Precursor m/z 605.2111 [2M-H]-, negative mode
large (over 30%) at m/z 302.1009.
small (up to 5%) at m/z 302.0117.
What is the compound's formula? C14H16F3NO3
Which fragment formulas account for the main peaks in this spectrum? 302.1009 C14H15F3NO3-
Instrument: Bruker timsTOF Pro 2
CE: 20 eV
Collision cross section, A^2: 235.6
